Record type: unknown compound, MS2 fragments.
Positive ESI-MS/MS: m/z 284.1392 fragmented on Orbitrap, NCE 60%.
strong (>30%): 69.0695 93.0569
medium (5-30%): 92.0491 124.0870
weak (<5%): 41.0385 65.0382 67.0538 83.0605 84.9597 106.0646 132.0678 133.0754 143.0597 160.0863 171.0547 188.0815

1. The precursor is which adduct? [M+H]+
2. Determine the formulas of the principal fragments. 93.0569 C6H7N+, 92.0491 C6H6N+, 69.0695 C5H9+
3. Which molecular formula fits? C16H17N3O2
4. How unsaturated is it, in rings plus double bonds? 10
5. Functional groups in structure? amide, benzene ring
6. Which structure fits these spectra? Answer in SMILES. O(c1ccc(NC(=O)C2CCCC2)cc1)c1cnccn1
